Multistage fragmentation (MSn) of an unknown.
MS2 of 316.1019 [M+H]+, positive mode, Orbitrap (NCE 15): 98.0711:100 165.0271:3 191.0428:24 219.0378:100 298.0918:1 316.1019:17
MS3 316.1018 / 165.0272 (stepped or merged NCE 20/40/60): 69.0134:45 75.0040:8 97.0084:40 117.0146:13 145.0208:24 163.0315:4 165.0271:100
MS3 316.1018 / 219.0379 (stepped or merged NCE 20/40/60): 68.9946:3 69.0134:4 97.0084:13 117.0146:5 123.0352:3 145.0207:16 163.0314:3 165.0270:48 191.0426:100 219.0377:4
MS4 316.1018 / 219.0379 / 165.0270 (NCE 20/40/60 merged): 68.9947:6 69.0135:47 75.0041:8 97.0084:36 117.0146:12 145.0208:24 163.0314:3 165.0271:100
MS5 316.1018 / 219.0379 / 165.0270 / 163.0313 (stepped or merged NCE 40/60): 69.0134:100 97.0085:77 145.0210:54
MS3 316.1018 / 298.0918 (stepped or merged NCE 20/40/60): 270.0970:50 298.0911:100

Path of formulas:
C12H13F3N5O2+, minus C7H9N3O gives C5H4F3N2O+
C12H13F3N5O2+, minus C4H7N3 gives C8H6F3N2O2+, minus C3H2O gives C5H4F3N2O+
C12H13F3N5O2+, minus H2O gives C12H11F3N5O+
Top-ranked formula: C12H12F3N5O2. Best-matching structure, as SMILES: FC(F)(F)c1ccc(=O)n(C(C)C(=O)Nc2cc(C)[nH]n2)n1.
